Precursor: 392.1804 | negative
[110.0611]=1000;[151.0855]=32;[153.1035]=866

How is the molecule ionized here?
[M+HCOO]-
Deduce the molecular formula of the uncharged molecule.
C16H24F3N3O2
Main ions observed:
153.1035 C8H13N2O-; 110.0611 C6H8NO-
Which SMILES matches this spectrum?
NC(=O)C12CCCC1CN(C(=O)NC(C1CCCC1)C(F)(F)F)C2
Instrument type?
Bruker timsTOF Pro 2
Collision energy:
60 eV
CCS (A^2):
194.5
